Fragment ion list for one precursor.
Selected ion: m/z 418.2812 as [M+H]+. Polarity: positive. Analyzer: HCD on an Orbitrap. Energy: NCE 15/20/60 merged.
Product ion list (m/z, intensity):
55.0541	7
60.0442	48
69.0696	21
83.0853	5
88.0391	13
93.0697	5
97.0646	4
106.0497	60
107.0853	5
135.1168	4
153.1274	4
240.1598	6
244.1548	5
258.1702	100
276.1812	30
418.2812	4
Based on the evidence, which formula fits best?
C21H39NO7
Structural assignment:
CC(C)CCCCC(CC(=O)NC(CO)C(=O)O)OC(=O)CC(O)CCC(C)C
